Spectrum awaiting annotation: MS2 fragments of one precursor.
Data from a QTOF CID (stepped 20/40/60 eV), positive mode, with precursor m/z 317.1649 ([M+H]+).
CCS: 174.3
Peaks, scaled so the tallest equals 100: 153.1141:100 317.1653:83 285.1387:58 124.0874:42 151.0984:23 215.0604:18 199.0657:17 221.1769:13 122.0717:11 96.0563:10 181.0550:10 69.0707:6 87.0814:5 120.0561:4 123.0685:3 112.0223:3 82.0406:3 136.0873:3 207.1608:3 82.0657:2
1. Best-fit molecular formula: C13H24N4O3S
2. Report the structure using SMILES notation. COC(CS(=O)(=O)N1CCCC(c2nnc[nH]2)C1)C(C)C
3. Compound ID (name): 1-(2-methoxy-3-methylbutanesulfonyl)-3-(4H-1,2,4-triazol-3-yl)piperidine
